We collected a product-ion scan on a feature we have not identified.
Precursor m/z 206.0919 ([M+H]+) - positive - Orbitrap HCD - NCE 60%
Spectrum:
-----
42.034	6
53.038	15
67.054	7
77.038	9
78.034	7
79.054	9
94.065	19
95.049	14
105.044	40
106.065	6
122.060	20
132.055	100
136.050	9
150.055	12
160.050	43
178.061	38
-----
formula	C10H11N3O2
smiles	CCn1ncc2cc(C(=O)O)c(C)nc21
